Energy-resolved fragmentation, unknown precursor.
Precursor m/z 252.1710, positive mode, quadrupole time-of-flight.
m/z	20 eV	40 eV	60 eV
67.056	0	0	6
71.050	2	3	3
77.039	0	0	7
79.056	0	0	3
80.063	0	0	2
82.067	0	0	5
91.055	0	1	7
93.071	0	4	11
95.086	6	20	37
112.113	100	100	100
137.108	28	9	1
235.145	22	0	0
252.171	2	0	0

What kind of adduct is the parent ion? [M+H]+. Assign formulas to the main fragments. 235.145 C13H19N2O2+, 137.108 C8H13N2+, 112.113 C7H14N+, 95.086 C7H11+, 93.071 C7H9+. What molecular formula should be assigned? C13H21N3O2. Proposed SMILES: NC1(c2noc(C3CCCO3)n2)CCCCCC1.
